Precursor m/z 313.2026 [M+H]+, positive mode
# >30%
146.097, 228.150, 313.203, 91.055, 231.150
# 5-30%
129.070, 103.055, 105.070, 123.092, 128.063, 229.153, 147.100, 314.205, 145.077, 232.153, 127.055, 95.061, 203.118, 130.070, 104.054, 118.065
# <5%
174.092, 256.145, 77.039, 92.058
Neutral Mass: 312.1950
Formula: C18H24N4O
Fragments: 231.150 C14H19N2O+, 228.150 C14H18N3+, 146.097 C10H12N+, 129.070 C10H9+, 91.055 C7H7+
Diagnostic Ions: 91.055 = benzyl/tropylium
Groups: amide, secondary amine, benzene ring, pyrazole
Smiles: Cc1cnn(CC(C)NC(C(=O)NC2CC2)c2ccccc2)c1
Instrument: Bruker timsTOF Pro 2
Collision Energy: 20/40/60 eV combined
Ccs: 178.1
